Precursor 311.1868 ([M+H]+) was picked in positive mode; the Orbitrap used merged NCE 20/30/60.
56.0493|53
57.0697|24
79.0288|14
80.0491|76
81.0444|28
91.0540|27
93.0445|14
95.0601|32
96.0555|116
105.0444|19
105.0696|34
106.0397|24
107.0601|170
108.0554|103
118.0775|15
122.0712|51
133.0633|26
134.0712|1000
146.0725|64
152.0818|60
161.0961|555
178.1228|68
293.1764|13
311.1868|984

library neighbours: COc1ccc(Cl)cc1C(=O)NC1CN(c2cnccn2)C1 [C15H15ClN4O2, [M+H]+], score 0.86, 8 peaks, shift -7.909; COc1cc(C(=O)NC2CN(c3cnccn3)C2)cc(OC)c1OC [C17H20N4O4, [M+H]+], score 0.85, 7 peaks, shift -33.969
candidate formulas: C18H22N4O (+0.5 ppm), C10H26N6O3S (+2.6 ppm), C13H22F4N4 (+4.7 ppm), C17H26O5 (+4.8 ppm); 11 CHNOPSFCl formulas within 5 ppm
formula: C18H22N4O
precursor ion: C18H23N4O+
fragments: 178.1228 C11H16NO+; 161.0961 C11H13O+; 146.0725 C10H10O+; 134.0712 C7H8N3+; 108.0554 C5H6N3+; 107.0601 C6H7N2+; 96.0555 C4H6N3+; 56.0493 C3H6N+
smiles: CC(C)(C)c1ccc(C(=O)N2CC(Nc3ccncn3)C2)cc1
